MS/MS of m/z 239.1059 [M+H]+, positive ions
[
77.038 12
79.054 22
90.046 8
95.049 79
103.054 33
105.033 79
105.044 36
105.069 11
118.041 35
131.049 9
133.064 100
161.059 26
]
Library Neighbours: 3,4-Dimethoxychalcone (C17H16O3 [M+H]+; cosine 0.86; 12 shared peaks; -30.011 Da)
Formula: C16H14O2
Fragments: 133.064 C9H9O+; 105.033 C7H5O+; 95.049 C6H7O+
Np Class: Shikimates and Phenylpropanoids > Flavonoids
Groups: ketone; methoxy; benzene ring
Name: 4-Methoxychalcone
Smiles: COc1ccc(C=CC(=O)c2ccccc2)cc1
Reported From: Ficus lyrata
Instrument: Orbitrap ID-X
Collision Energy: 60% (normalized)
